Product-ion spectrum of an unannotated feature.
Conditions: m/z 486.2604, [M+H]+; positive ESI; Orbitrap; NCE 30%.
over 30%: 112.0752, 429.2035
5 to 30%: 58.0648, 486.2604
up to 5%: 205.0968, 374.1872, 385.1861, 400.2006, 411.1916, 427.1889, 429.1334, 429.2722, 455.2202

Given [M+H]+, one obtains M = 486.2604 - 1.0073 = 485.2531 Da.
70 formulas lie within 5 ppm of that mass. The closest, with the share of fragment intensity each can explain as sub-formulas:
C19H35N9O4S -0.3 ppm, 94%
C27H31N7O2 -1.6 ppm, 96%
C21H36ClF4N5O -2.7 ppm, 94%
Given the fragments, C27H31N7O2 is the most plausible formula (-1.6 ppm; RDBE 16).
Top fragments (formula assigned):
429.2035 C24H25N6O2+, loss of C3H7N
427.1889 C24H23N6O2+, loss of C3H9N
411.1916 C24H23N6O+, loss of C3H9NO
205.0968 C11H13N2O2+, loss of C16H19N5
58.0648 C3H8N+, loss of C24H24N6O2
Interpreted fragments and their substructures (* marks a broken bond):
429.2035 *N(C)c1cc(OC)c(Nc2nccc(-c3cn(C)c4ccccc34)n2)cc1NC(=O)C=C
427.1889 *N(C)c1cc(OC)c(Nc2nccc(-c3cn(C)c4ccccc34)n2)cc1NC(=O)C=C
411.1916 *CN(C)c1cc(*)c(Nc2nccc(-c3cn(C)c4ccccc34)n2)cc1NC(=O)C=C
205.0968 *c1cc(NC(=O)C=C)c(N(*)C)cc1OC
Structure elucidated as C=CC(=O)Nc1cc(Nc2nccc(-c3cn(C)c4ccccc34)n2)c(OC)cc1N(C)CCNC; its formula is C27H31N7O2.
